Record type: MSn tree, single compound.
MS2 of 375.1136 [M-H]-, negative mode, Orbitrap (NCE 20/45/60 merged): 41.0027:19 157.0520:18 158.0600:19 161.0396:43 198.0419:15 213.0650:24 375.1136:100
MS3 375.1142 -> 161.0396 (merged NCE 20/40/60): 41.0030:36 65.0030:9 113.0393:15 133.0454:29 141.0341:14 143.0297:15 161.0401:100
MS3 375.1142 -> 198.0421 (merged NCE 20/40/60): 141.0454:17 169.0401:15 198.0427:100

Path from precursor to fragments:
C22H16FN2O3- -(C11H10FO)-> C11H6N2O2-
Question: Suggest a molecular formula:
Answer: C22H17FN2O3
Question: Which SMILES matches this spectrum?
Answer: CN(Cc1cc(=O)[nH]c2ccccc12)C(=O)c1ccc(-c2ccc(F)cc2)o1
